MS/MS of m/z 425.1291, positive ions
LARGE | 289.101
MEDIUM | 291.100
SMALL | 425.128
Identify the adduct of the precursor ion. [M+H]+
Which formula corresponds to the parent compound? C21H20N4O4S
For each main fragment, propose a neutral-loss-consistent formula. 289.101 C15H17N2O2S+
Functional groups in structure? tertiary amine, sulfonamide, benzene ring, piperazine, furan
Any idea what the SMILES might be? O=S(=O)(c1ccc2ccccc2c1)N1CCN(Cc2nc(-c3ccco3)no2)CC1
MS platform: Bruker timsTOF Pro 2
Collision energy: 20 eV
Collision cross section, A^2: 205.0
